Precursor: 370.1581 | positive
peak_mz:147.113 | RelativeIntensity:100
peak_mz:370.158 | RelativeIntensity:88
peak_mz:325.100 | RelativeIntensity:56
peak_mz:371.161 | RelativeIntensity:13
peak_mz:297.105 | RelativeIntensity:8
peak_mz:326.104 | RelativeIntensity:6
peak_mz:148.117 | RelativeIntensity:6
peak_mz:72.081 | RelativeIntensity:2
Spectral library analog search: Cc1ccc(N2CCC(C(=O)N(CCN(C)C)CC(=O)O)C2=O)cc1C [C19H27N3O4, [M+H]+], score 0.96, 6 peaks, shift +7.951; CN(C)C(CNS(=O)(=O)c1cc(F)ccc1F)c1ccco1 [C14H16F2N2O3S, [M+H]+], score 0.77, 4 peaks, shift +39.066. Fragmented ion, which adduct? [M+H]+. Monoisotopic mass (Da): 369.1500. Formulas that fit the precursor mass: C17H21F2N3O4 (+2.2 ppm), C12H22ClF2N7O2 (+4.5 ppm), C15H20F5N3O2 (+8.8 ppm); 75 CHNOPSFCl formulas within 10 ppm. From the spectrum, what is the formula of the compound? C17H21F2N3O4. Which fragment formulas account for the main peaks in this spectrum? 325.100 C15H15F2N2O4+, 297.105 C14H15F2N2O3+, 147.113 C6H15N2O2+. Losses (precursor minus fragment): C2H7N (dimethylamine or ethylamine) to 325.100. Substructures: carboxylic acid, amide, lactam, tertiary amine, benzene ring, aryl fluoride. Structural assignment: C1(C(=O)N(CCN(C)C)CC(=O)O)CCN(c2ccc(F)c(F)c2)C1=O. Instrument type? Bruker timsTOF Pro 2. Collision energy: 20 eV. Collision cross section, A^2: 182.1.
